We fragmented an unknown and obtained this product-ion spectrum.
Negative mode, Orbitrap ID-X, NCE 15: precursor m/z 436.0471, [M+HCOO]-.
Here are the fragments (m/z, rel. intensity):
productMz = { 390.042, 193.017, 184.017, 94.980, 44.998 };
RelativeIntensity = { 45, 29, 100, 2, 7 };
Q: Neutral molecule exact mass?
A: 391.0490
Q: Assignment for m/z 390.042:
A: C18H14Cl2N3O3-
Q: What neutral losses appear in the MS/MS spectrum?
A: CH2O2 (formic acid from the adduct) to 390.042
Q: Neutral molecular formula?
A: C18H15Cl2N3O3
Q: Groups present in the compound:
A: amide; methoxy; benzene ring; aryl chloride
Q: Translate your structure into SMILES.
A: COc1cc(C(=O)NCCc2nc(-c3cccc(Cl)c3)no2)ccc1Cl
